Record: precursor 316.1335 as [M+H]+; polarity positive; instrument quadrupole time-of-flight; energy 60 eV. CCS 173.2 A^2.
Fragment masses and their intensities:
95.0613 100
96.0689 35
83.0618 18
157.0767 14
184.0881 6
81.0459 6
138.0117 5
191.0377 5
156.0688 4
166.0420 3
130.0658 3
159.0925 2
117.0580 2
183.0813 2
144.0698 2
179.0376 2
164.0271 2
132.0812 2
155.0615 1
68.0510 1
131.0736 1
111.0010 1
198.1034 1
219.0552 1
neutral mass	315.1251
precursor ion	C16H19ClN5+
fragments	96.0689 C5H8N2+; 95.0613 C5H7N2+; 83.0618 C4H7N2+
formula	C16H18ClN5
rdbe	10
groups	aniline nitrogen; benzene ring; imidazole; pyrazole; aryl chloride
smiles	CCc1c(NCc2cncn2C)cnn1-c1ccccc1Cl
